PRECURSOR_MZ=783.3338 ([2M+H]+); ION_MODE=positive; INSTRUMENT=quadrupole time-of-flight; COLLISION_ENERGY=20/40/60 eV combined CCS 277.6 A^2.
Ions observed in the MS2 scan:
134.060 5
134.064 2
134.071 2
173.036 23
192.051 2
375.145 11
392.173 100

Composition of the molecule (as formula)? C21H21N5O3
Top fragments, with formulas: 392.173 C21H22N5O3+, 375.145 C21H19N4O3+, 173.036 C9H5N2O2+, 134.060 C8H8NO+
Inferred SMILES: NC(=O)c1ccc(CN2CCN(C(=O)c3ccc(-c4ncon4)cc3)CC2)cc1
Library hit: 4-({4-[4-(1,2,4-oxadiazol-3-yl)benzoyl]piperazin-1-yl}methyl)benzamide
